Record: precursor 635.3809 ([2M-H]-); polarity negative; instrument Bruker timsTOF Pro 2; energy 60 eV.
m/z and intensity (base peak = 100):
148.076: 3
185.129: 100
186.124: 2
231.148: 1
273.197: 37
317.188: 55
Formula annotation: C18H26N2O3. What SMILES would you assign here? C(Cc1ccccc1)C(=O)N1CCCN(C(CC)C(=O)O)CC1. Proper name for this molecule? 2-[4-(3-phenylpropanoyl)-1,4-diazepan-1-yl]butanoic acid.
